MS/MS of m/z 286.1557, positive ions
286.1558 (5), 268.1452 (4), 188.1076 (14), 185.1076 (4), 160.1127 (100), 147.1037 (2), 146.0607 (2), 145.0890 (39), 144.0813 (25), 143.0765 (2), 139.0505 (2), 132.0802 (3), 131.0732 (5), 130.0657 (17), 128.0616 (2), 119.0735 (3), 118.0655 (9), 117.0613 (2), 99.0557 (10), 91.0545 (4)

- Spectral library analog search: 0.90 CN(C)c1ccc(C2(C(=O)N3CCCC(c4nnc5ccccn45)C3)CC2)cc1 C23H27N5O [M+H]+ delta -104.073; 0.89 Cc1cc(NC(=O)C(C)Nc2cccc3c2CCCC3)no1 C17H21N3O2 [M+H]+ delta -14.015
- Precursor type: [M+H]+
- Neutral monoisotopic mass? 285.1477
- Which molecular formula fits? C16H19N3O2
- Major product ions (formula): 160.1127 C11H14N+, 145.0890 C10H11N+, 144.0813 C10H10N+
- Are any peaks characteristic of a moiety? 91.0545 = benzyl/tropylium
- Can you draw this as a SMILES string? Cc1cc(NC(=O)CNc2cccc3c2CCCC3)no1
- Which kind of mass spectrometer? Bruker timsTOF Pro 2
- Collision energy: stepped 20/40/60 eV
- Collision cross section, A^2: 171.2
